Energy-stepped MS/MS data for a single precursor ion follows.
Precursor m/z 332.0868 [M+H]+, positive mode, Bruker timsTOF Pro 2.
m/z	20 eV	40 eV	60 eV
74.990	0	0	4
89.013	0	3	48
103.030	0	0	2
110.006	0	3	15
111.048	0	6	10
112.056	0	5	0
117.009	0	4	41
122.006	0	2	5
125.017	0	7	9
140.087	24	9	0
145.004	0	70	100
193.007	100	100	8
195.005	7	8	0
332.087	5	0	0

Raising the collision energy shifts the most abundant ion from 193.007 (C8H5N2O2S+) to 145.004 (C7HN2O2+).
Question: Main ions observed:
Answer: 193.007 C8H5N2O2S+, 145.004 C7HN2O2+, 140.087 C8H11FN+, 117.009 C6HN2O+, 110.006 C5H4NS+, 89.013 C5HN2+
Question: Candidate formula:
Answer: C16H14FN3O2S
Question: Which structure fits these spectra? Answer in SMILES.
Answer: c1cc(F)ccc1N(CC)C(=O)c1cc(C#N)c(SC)[nH]c1=O
